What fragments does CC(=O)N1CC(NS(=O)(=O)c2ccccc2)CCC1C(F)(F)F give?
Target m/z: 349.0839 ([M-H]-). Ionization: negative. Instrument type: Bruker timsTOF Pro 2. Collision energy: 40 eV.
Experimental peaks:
strong (>30%): 237.0702 156.0125 307.0735
medium (5-30%): 141.0012 92.0498 68.9947
weak (<5%): 349.0844 305.0560
Collision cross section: 182.1
